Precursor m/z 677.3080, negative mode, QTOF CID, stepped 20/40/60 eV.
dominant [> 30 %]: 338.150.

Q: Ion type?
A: [2M-H]-
Q: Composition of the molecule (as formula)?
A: C19H21N3O3
Q: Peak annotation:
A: 338.150 C19H20N3O3-
